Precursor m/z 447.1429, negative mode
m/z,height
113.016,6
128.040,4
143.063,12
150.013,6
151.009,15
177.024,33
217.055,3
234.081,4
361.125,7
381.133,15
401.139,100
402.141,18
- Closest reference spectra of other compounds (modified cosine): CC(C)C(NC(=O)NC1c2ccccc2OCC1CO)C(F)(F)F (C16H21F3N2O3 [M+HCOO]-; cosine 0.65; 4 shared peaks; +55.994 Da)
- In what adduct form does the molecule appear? [M+HCOO]-
- Neutral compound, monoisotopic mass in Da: 402.1450
- What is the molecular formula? C16H21F3N6OS
- Main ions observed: 401.139 C16H20F3N6OS-, 361.125 C16H18FN6OS-, 234.081 C10H12N5S-, 150.013 C6H4N3S-, 143.063 C6H8FN2O-
- Which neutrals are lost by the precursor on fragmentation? CH2O2 (formic acid from the adduct) to 401.139
- Identify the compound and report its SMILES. C(C)(C(=O)NCC1CC(Nc2ncnc3scnc23)C1)N(C)CC(F)(F)F
- Instrument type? Bruker timsTOF Pro 2
- CE: stepped 20/40/60 eV
- Collision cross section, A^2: 205.9
